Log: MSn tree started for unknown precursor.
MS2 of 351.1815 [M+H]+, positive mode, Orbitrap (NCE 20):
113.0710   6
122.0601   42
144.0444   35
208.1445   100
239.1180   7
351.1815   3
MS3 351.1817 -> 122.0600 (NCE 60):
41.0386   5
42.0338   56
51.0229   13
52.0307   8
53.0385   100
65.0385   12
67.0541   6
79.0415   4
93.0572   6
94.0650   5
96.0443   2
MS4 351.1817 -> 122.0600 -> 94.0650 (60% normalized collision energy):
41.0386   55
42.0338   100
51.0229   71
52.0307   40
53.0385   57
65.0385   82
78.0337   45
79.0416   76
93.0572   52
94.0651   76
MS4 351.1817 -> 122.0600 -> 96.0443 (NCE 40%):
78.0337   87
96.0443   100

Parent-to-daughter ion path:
C20H23N4O2+ -(C13H15N3O)-> C7H8NO+ -(CO)-> C6H8N+
C20H23N4O2+ -(C13H15N3O)-> C7H8NO+ -(C2H2)-> C5H6NO+
Question: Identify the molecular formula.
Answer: C20H22N4O2
Question: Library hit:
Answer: 3-{4-[(6-METHOXYPYRIDIN-3-YL)METHYL]PIPERAZINE-1-CARBONYL}-1H-INDOLE
Question: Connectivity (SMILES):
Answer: COc1ccc(CN2CCN(C(=O)c3c[nH]c4ccccc34)CC2)cn1
